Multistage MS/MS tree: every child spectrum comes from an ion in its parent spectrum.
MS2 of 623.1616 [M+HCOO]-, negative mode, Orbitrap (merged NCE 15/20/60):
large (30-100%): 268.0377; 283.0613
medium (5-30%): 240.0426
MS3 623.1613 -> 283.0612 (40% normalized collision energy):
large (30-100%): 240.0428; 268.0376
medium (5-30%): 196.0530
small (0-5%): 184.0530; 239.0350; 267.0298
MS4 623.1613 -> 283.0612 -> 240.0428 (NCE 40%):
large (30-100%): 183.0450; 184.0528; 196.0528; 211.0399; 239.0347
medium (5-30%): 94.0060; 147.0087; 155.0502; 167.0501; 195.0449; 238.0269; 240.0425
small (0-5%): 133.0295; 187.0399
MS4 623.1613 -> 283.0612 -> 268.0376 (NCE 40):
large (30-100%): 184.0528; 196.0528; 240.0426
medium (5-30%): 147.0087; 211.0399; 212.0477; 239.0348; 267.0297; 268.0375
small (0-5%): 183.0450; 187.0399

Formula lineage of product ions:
C28H31O16- -(C12H20O11)-> C16H11O5- -(C2H3O)-> C14H8O4-
C28H31O16- -(C12H20O11)-> C16H11O5- -(CH3)-> C15H8O5-
Give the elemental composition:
C27H30O14
Classification:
Phenylpropanoids and polyketides / Isoflavonoids
What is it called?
6''-O-xylosyl-glycitin
Predicted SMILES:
c1(-c2coc3cc(OC4OC(COC5OCC(O)C(O)C5O)C(O)C(O)C4O)c(OC)cc3c2=O)ccc(O)cc1
